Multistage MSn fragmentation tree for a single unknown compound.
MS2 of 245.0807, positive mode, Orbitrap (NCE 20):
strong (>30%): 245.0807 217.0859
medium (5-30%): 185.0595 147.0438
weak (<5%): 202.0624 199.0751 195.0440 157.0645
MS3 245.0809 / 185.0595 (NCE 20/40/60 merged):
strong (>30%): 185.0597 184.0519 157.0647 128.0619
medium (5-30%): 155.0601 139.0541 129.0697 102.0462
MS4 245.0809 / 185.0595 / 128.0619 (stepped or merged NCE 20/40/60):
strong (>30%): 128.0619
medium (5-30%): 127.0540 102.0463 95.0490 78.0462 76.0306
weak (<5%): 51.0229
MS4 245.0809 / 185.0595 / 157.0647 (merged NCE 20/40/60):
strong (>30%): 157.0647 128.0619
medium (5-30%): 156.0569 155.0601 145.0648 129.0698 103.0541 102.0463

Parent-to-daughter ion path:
C14H13O4+, minus C2H4O2 gives C12H9O2+, minus CO gives C11H9O+
1. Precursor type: [M+H]+
2. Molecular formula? C14H12O4
3. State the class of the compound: Phenylpropanoids and polyketides > Kavalactones
4. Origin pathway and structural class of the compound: Shikimates and Phenylpropanoids; Styrylpyrones
5. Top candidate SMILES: C(=Cc1cc(OC)cc(=O)o1)c1ccc(O)cc1
6. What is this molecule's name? 6-[2-(4-Hydroxyphenyl)ethenyl]-4-methoxypyran-2-one
